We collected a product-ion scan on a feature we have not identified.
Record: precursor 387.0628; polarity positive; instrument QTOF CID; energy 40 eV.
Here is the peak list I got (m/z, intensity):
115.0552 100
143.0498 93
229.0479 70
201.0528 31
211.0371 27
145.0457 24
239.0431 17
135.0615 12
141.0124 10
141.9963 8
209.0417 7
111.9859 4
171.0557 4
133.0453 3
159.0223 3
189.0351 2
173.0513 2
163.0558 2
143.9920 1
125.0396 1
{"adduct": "[M+H]+", "formula": "C16H13F3N2O4S", "groups": "carboxylic acid; amide; benzene ring; thiazole; trifluoromethyl", "smiles": "O=C(O)c1csc(CNC(=O)C2CC2c2ccccc2OC(F)(F)F)n1"}
